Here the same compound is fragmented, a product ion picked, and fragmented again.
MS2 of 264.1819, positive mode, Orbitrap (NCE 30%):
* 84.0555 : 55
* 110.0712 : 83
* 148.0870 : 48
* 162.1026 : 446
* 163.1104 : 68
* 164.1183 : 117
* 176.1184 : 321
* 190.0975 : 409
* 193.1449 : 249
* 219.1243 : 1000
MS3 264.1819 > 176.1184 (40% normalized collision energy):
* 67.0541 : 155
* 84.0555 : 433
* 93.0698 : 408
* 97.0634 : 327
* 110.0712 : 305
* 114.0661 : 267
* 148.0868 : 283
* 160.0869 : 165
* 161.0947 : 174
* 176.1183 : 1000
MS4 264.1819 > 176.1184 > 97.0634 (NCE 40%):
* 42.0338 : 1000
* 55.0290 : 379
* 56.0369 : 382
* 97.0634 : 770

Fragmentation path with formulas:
C13H22N5O+ -(C3H8N2O)-> C10H14N3+ -(C6H7)-> C4H7N3+
ADDUCT: [M+H]+
FORMULA: C13H21N5O
SMILES: CCNC(=O)N1CC(c2n[nH]c(C)n2)C(C2CC2)C1
